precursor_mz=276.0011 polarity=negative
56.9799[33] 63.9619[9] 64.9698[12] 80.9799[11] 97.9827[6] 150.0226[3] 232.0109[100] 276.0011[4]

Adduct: [M-H]-
What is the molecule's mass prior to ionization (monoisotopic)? 277.0079
Which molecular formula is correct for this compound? C9H11NO5S2
Propose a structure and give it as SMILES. O=C(O)c1ccc(S(=O)(=O)N2CCOCC2)s1
Which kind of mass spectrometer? Orbitrap ID-X
Collision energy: stepped or merged NCE 15/20/60
